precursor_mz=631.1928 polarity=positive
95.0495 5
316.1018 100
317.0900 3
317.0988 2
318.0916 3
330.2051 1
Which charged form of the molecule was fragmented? [2M+H]+
Formula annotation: C17H17NO3S
Main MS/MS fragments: 316.1018 C17H18NO3S+; 95.0495 C6H7O+
Structure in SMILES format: CN(C(=O)c1ccc(C(=O)O)s1)C1CCc2ccccc2C1
Instrument: Bruker timsTOF Pro 2
Energy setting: 20 eV
